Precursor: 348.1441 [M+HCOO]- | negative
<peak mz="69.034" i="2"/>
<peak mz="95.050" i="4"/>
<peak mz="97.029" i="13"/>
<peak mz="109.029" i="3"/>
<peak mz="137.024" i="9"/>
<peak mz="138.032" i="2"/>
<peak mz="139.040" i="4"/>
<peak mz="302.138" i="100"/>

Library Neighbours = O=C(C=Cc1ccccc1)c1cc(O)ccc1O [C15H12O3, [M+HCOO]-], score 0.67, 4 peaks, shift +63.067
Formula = C17H21NO4
Neutral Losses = CH2O2 (formic acid from the adduct) to 302.138
Name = fenoterol
Smiles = CC(Cc1ccc(O)cc1)NCC(O)c1cc(O)cc(O)c1
Instrument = Orbitrap ID-X
Collision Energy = stepped or merged NCE 15/20/60
